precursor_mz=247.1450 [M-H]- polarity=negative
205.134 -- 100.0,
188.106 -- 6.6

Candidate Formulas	C14H20N2O2 (-0.8 ppm), C7H20N8S (-3.6 ppm), C7H17FN8O (+5.4 ppm), C11H21FN2O3 (-5.4 ppm), C12H19F3N2 (+9.0 ppm); 8 CHNOPSFCl formulas within 10 ppm
Formula	C14H20N2O2
Precursor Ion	C14H19N2O2-
Groups	amide; benzene ring
Smiles	CC(=O)NC(C)C(=O)NCCCc1ccccc1
Instrument	Bruker timsTOF Pro 2
Collision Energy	20 eV
Ccs	164.2
